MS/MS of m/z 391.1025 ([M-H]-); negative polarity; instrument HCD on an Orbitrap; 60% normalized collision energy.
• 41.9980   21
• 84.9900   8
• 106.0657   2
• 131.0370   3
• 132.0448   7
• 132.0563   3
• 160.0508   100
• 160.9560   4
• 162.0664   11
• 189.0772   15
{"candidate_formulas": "C18H15F3N4O3 (+0.4 ppm), C16H26ClN2O3PS (+1.9 ppm), C21H17FN4OS (-2.4 ppm), C15H22ClFN4O3S (+3.2 ppm); 89 CHNOPSFCl formulas within 5 ppm", "formula": "C18H15F3N4O3", "smiles": "O=C(Cc1ccc(OC(F)(F)F)cc1)N1CCc2nc3cc[nH]n3c(=O)c2C1"}
